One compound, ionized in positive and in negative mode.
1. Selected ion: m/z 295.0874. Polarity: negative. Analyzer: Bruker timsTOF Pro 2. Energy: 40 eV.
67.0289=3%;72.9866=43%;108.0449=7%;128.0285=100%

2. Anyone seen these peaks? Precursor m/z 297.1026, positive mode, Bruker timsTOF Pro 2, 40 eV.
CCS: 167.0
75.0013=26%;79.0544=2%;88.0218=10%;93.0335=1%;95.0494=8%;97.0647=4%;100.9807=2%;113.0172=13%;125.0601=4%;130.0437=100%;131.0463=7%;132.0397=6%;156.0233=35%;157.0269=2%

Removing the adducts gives 296.0947 from 295.0874 as [M-H]-, 296.0953 from 297.1026 as [M+H]+.
{"formula": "C12H16N4O3S", "fragments": "from the [M+H]+ precursor, 156.0233 C5H6N3OS+, 130.0437 C4H8N3S+, 125.0601 C7H9O2+, 113.0172 C4H5N2S+, 95.0494 C6H7O+", "smiles": "CCc1nnc(NC(=O)NC(COC)c2ccco2)s1", "name": "3-(5-ethyl-1,3,4-thiadiazol-2-yl)-1-[1-(furan-2-yl)-2-methoxyethyl]urea"}
